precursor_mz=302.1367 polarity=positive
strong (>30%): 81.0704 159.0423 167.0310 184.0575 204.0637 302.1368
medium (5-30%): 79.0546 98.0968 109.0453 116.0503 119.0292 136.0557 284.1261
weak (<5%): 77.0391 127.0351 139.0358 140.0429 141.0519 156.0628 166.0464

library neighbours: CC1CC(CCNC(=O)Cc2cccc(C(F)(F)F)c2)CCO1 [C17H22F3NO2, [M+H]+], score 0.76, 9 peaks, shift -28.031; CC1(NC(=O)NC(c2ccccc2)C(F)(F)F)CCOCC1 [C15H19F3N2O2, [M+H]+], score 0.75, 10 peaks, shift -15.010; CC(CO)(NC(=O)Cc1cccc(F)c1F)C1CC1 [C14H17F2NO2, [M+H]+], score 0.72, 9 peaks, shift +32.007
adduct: [M+H]+
neutral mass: 301.1290
formula: C15H18F3NO2
fragments: 204.0637 C9H9F3NO+; 159.0423 C8H6F3+; 109.0453 C7H6F+; 81.0704 C6H9+; 79.0546 C6H7+
smiles: c1cc(CC(=O)NC2CCC(O)CC2)cc(C(F)(F)F)c1
name: N-(4-hydroxycyclohexyl)-2-[3-(trifluoromethyl)phenyl]acetamide
instrument: Bruker timsTOF Pro 2
collision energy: stepped 20/40/60 eV
ccs: 169.6
